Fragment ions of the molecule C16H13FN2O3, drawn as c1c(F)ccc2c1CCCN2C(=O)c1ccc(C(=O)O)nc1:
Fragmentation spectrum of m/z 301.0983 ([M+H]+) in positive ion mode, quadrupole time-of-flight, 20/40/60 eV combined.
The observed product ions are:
Peak m/z,rel. int.
301.1007,25
283.0891,35
255.0936,100
237.0839,4
236.0743,7
227.0615,40
200.0497,9
199.0664,18
197.0500,13
178.0657,17
172.0557,14
170.0415,7
160.0556,8
150.0723,14
150.0350,23
135.0496,5
